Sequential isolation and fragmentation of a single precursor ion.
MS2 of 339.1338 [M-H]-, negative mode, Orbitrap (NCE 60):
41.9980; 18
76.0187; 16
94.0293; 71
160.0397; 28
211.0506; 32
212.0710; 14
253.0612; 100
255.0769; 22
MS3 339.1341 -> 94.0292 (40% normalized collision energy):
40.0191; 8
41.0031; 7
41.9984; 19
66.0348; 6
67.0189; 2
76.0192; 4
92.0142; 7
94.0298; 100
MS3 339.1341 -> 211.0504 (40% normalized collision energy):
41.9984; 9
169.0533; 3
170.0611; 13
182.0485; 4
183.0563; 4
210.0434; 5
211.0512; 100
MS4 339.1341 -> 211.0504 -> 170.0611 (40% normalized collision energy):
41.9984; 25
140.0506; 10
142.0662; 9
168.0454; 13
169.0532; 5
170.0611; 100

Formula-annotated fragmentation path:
C19H19N2O4- -(C14H15NO3)-> C5H4NO-
C19H19N2O4- -(C7H12O2)-> C12H7N2O2-
Deduce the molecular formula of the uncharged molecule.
C19H20N2O4
Suggested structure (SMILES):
CC(=O)c1cccc(NC(=O)c2ccc(OC3CCOCC3)nc2)c1
